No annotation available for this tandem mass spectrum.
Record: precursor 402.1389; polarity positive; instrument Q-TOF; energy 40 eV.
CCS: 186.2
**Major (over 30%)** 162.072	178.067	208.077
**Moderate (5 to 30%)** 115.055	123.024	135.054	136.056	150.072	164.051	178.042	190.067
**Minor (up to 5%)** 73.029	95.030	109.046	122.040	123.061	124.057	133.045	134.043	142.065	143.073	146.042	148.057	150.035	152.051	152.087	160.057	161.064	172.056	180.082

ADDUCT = [M+H]+
NEUTRAL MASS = 401.1306
PRECURSOR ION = C21H22ClFN3O2+
FRAGMENTS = 208.077 C11H11FNO2+; 178.067 C10H9FNO+; 162.072 C10H9FN+
FORMULA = C21H21ClFN3O2
RDBE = 12
GROUPS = amide; aniline nitrogen; benzene ring; indole; morpholine; aryl fluoride; aryl chloride
SMILES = O=C(NCCc1c[nH]c2cc(Cl)ccc12)c1cc(F)ccc1N1CCOCC1
